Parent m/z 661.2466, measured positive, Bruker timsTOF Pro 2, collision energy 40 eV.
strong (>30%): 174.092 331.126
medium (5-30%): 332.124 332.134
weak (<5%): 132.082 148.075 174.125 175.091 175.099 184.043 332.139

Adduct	[2M+H]+
Formula	C15H17F3N2O3
Fragments	331.126 C15H18F3N2O3+, 174.092 C11H12NO+
Groups	amide, lactam, benzene ring, trifluoromethyl
Smiles	C(=O)(COCC(F)(F)F)NC(C)c1ccc2c(c1)CCC(=O)N2
